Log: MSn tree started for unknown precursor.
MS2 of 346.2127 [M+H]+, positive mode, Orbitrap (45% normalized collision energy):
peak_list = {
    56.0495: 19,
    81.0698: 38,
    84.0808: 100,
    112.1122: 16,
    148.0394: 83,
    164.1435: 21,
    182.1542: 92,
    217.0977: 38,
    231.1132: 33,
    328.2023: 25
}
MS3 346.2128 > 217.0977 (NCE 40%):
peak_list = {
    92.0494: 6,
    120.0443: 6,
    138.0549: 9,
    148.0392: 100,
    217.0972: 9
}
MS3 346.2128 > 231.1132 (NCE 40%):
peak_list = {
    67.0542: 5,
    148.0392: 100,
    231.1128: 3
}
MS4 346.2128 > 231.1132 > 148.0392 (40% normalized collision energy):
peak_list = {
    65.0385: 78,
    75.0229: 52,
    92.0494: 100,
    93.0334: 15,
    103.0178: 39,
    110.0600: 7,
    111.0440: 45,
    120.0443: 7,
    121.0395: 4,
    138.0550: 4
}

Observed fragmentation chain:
C19H28N3O3+ -(C7H15NO)-> C12H13N2O2+
C19H28N3O3+ -(C6H13NO)-> C13H15N2O2+ -(C5H9N)-> C8H6NO2+
Formula	C19H27N3O3
Smiles	NC(=O)c1cccc(C(=O)NC2CCN(C3CCCCC3O)CC2)c1
